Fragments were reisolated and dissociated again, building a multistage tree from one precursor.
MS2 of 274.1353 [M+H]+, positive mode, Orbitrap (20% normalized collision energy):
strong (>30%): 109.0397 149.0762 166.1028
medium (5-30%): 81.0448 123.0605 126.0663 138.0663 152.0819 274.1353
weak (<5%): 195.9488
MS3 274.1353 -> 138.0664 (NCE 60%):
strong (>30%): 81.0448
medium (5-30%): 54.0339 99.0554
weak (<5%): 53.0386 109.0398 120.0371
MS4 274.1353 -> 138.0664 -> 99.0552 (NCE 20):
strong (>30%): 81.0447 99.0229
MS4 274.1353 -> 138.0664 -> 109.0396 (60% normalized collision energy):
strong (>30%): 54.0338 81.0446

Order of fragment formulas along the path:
C15H17FN3O+ -(C9H9F)-> C6H8N3O+ -(C2HN)-> C4H7N2O+
C15H17FN3O+ -(C9H9F)-> C6H8N3O+ -(CH3N)-> C5H5N2O+
1. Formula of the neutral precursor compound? C15H16FN3O
2. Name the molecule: N-[2-(4-fluorophenyl)-2-methylcyclopropyl]-2-(1H-pyrazol-5-yl)acetamide
3. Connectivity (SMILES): CC1(c2ccc(F)cc2)CC1NC(=O)Cc1ccn[nH]1
